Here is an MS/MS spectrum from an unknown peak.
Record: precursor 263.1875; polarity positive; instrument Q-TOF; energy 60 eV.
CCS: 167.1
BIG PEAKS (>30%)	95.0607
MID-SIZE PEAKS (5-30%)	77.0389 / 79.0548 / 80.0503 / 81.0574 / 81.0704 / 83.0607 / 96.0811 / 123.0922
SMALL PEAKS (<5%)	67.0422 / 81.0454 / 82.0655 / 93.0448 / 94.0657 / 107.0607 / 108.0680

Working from [M+H]+: M = 263.1875 - 1.0073 = 262.1802 Da.
Only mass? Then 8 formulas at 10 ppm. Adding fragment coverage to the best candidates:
C11H23FN4O2 -1.1 ppm, 30%
C12H27N2O2P -3.0 ppm, 22%
C14H22N4O +3.3 ppm, 100%
C7H19FN10 +9.2 ppm, 94%
C11H26N4OS -9.6 ppm, 22%
Result: C14H22N4O explains the most MS/MS signal at +3.3 ppm, RDBE 6.
Assign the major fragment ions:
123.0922 C7H11N2+, loss of C7H12N2O
96.0811 C6H10N+, loss of C8H13N3O
95.0607 C5H7N2+, loss of C9H16N2O
83.0607 C4H7N2+, loss of C10H16N2O
81.0704 C6H9+, loss of C8H14N4O
81.0574 C5H7N+, loss of C9H16N3O
80.0503 C5H6N+, loss of C9H17N3O
79.0548 C6H7+, loss of C8H16N4O
77.0389 C6H5+, loss of C8H18N4O
Assigned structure CC(Cc1cnn(C)c1)NC(=O)NC1CC2CC2C1; molecular formula C14H22N4O.
